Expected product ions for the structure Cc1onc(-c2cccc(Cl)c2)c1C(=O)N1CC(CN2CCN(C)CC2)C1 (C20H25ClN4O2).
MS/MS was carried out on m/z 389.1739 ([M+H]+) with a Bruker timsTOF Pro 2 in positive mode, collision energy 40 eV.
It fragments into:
mass/charge: 70.067; 83.061; 97.077; 98.085; 113.108; 177.022; 178.006; 219.032; 220.017; 289.075; 291.090
int: 261; 30; 46; 403; 999; 43; 454; 29; 104; 26; 33
